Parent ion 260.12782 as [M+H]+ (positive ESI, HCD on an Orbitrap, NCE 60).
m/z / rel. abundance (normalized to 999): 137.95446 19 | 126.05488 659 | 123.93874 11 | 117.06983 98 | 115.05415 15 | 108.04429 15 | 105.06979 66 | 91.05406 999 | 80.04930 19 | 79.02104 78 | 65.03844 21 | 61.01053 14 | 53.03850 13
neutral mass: 259.1208
precursor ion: C15H18NO3+
formula: C15H17NO3
groups: phenol, alcohol, benzene ring, pyridine
smiles: c1cc(=O)c(O)c(C)n1C(CO)Cc1ccccc1
